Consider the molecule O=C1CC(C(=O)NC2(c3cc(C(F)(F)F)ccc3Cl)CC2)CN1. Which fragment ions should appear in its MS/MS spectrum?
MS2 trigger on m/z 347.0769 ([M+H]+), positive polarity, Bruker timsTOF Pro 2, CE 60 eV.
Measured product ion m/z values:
"115.054","219" C9H7+; "115.057","242"; "133.044","208"; "150.026","84"; "163.032","111"; "164.043","999" C10H6F2+; "179.052","75"; "180.062","435" C10H8F2N+; "182.074","81"; "183.041","111" C10H6F3+; "199.014","78"; "201.010","102" C12H6ClO+
Collision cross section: 179.0
